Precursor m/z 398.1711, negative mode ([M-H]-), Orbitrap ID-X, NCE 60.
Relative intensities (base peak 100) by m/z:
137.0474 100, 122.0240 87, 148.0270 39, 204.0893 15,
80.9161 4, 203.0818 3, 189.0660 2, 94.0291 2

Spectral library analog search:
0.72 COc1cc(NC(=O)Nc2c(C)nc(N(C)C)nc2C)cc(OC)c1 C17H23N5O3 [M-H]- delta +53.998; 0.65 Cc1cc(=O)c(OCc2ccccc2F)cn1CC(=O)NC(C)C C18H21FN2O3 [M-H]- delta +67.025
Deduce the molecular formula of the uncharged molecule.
C21H25N3O5
Give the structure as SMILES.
COc1cccc(NC(=O)Nc2ccc3c(c2)N(C)C(=O)C(C)(C)CO3)c1OC
